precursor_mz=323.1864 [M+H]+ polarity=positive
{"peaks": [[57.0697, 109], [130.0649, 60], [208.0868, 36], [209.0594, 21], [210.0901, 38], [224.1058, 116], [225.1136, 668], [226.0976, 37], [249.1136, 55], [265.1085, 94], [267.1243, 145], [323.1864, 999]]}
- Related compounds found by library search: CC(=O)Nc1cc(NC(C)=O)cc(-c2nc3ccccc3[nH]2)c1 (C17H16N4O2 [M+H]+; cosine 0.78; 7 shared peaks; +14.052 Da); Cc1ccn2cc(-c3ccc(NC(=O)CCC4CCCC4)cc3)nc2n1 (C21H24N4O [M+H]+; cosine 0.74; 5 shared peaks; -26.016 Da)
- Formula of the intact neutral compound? C19H22N4O
- Can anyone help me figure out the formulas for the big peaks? 267.1243 C15H15N4O+; 265.1085 C15H13N4O+; 249.1136 C15H13N4+; 225.1136 C13H13N4+; 57.0697 C4H9+
- Identify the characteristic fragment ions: 57.0697 = butyl cation
- Structure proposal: Cc1c(-c2cccc(NC(=O)CC(C)(C)C)c2)nc2ncccn12
- Instrument: Orbitrap ID-X
- Which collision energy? stepped or merged NCE 20/60
